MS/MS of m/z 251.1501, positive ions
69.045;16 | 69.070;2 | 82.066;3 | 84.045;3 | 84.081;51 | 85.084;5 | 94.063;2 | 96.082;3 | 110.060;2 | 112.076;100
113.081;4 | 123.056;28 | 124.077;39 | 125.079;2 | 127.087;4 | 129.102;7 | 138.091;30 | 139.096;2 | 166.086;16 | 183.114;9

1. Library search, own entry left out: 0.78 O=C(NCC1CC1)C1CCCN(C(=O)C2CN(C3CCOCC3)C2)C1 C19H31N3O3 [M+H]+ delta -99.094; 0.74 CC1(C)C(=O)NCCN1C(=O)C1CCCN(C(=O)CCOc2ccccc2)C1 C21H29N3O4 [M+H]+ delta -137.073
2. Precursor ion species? [M+H]+
3. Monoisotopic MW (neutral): 250.1430
4. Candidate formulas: C12H18N4O2 (-0.6 ppm), C12H26OS2 (+1.3 ppm), C11H22O6 (+4.7 ppm), C9H19FN4O3 (-5.2 ppm); 8 CHNOPSFCl formulas within 10 ppm
5. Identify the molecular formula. C12H18N4O2
6. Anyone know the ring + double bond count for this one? 6
7. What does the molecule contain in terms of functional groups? amide; piperidine; pyrazole
8. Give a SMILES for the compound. c1ccnn1CCC(=O)N1CCCC(C(N)=O)C1
9. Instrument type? Bruker timsTOF Pro 2
10. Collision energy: 40 eV
11. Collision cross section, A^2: 151.9
